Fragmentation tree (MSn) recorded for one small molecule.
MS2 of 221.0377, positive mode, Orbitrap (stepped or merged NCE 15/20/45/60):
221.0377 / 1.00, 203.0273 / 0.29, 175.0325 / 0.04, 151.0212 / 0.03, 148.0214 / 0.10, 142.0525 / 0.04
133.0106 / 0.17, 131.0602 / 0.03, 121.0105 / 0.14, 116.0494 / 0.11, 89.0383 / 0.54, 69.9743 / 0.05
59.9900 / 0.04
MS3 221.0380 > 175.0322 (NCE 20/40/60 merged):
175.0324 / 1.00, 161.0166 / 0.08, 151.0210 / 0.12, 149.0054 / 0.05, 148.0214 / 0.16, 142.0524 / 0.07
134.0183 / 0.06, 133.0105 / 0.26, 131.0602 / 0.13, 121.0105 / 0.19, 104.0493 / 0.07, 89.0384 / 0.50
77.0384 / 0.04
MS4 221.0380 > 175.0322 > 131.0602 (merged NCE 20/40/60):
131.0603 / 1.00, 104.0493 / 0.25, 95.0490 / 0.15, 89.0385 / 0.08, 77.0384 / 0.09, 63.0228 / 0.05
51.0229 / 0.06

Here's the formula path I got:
C10H9N2O2S+ -(CH2O2)-> C9H7N2S+ -(CS)-> C8H7N2+
{"adduct": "[M+H]+", "formula": "C10H8N2O2S", "smiles": "Nc1nc(C(=O)O)c(-c2ccccc2)s1"}
